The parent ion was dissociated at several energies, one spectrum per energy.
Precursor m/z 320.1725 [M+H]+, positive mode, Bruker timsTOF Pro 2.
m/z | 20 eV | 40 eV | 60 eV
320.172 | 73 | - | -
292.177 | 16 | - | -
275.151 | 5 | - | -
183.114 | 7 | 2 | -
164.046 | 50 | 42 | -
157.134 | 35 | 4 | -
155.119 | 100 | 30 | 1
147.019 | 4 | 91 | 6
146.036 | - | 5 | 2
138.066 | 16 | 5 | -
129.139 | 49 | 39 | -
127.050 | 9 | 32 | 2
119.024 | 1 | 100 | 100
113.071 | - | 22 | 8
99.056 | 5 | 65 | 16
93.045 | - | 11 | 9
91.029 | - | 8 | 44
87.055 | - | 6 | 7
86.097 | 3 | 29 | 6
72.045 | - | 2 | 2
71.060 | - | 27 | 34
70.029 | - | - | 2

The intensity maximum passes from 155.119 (C8H15N2O+) at low energy to 119.024 (C6H3N2O+) at high energy.
Major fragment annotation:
292.177 C14H22N5O2+, 164.046 C7H6N3O2+, 157.134 C8H17N2O+, 155.119 C8H15N2O+, 147.019 C7H3N2O2+, 138.066 C6H8N3O+, 129.139 C7H17N2+, 127.050 C5H7N2O2+
From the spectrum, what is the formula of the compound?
C15H21N5O3
Top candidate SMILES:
CC(C)CC1C(=O)NCCN1C(=O)Nc1cccc(C(N)=O)n1
